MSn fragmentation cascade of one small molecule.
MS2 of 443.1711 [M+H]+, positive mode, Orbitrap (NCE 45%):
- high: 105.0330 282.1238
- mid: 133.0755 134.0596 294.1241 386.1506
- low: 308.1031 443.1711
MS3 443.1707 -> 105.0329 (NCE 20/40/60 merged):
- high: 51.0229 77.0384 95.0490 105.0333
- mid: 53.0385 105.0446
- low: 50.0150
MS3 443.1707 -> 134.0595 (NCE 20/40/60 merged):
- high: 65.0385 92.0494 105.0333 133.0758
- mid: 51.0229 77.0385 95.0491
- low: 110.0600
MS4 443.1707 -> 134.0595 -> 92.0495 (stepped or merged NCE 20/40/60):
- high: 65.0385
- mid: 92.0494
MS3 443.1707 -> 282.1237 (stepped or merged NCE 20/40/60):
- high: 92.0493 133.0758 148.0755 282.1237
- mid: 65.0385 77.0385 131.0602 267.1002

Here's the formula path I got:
C25H23N4O4+ -(C18H18N4O3)-> C7H5O+
C25H23N4O4+ -(C17H15N3O3)-> C8H8NO+ -(C2H2O)-> C6H6N+
C25H23N4O4+ -(C9H7NO2)-> C16H16N3O2+
Formula: C25H22N4O4
In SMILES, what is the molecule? COc1ccc(-n2c(C)nc3ccc(NC(=O)CNC(=O)c4ccccc4)cc3c2=O)cc1
